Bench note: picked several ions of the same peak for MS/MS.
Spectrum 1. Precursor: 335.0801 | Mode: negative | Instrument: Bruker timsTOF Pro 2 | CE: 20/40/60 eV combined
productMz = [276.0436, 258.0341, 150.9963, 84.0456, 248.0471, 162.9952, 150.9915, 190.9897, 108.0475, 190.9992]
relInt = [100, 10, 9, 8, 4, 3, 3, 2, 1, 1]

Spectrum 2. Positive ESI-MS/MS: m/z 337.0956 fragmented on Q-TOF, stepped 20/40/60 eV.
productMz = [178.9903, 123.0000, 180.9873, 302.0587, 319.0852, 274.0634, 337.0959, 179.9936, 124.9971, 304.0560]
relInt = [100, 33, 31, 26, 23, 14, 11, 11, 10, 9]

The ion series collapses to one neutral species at 336.0874 from 335.0801 as [M-H]-, 336.0883 from 337.0956 as [M+H]+.
Question: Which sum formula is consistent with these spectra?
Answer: C16H17ClN2O4
Question: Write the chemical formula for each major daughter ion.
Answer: from the [M+H]+ precursor, 319.0852 C16H16ClN2O3+; 302.0587 C16H13ClNO3+; 274.0634 C15H13ClNO2+; 178.9903 C9H4ClO2+; 123.0000 C7H4Cl+
Question: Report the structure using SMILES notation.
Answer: NC(=O)CC1(O)CCCN(C(=O)c2cc3cc(Cl)ccc3o2)C1
